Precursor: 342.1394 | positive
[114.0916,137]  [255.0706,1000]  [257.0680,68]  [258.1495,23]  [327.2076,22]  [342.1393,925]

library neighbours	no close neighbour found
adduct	[M+H]+
candidate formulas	C17H25ClNO2P (+2.9 ppm), C17H19N5OS (+3.2 ppm), C11H21F2N5O3S (-3.5 ppm), C13H19N5O6 (-4.1 ppm), C12H19F4N5S (+7.0 ppm); 54 CHNOPSFCl formulas within 10 ppm
formula	C17H19N5OS
precursor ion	C17H20N5OS+
fragments	255.0706 C13H11N4S+, 114.0916 C6H12NO+
smiles	c1ccc(-c2nsc3c(NCCN4CCOCC4)ncnc23)cc1
instrument	Bruker timsTOF Pro 2
collision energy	20 eV
ccs	184.3
